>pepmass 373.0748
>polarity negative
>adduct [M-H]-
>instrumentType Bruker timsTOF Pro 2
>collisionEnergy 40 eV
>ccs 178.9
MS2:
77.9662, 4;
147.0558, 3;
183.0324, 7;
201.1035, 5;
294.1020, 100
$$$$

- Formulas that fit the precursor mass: C14H19ClN4O4S (+1.4 ppm), C12H21ClF2N4OS2 (+2.0 ppm), C13H16FN4O6P (+7.8 ppm), C17H12F6N2O (-8.8 ppm); 160 CHNOPSFCl formulas within 10 ppm
- What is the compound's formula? C14H19ClN4O4S
- Parent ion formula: C14H18ClN4O4S-
- Candidate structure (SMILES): CNC(=O)c1cc(NC(=O)C2CCN(S(N)(=O)=O)CC2)ccc1Cl
